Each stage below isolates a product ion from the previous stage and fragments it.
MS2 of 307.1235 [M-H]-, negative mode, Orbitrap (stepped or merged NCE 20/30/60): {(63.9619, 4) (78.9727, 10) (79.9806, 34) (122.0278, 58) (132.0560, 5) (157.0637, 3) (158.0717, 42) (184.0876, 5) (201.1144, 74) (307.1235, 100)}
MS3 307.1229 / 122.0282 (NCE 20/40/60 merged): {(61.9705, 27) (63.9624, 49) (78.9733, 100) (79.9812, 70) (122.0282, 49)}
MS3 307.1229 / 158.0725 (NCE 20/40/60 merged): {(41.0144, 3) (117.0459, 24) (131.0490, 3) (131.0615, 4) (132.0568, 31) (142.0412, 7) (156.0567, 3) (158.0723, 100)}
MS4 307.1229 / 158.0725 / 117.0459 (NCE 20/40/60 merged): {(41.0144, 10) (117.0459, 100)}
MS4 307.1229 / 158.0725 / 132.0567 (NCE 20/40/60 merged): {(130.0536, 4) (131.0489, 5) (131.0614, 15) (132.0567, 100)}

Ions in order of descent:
C14H19N4O2S-, minus C11H11N3 gives C3H8NO2S-
C14H19N4O2S-, minus C5H11NO2S gives C9H8N3-, minus C2H3N gives C7H5N2-
C14H19N4O2S-, minus C5H11NO2S gives C9H8N3-, minus C2H2 gives C7H6N3-
What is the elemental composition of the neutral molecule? C14H20N4O2S
Canonical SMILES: CCCS(=O)(=O)N1CCN(c2nc3ccccc3[nH]2)CC1
